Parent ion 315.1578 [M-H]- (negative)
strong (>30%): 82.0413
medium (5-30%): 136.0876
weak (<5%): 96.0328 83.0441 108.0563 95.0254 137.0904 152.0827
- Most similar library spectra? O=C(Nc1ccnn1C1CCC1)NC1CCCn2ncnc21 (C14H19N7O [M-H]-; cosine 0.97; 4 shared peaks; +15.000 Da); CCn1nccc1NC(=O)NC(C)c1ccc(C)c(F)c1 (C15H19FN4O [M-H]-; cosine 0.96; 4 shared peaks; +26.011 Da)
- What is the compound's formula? C15H20N6O2
- Annotation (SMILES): Cc1noc(C2CCN(C(=O)Nc3ccnn3C3CCC3)C2)n1
- Instrument: Bruker timsTOF Pro 2
- Which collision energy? 40 eV
- CCS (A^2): 184.0
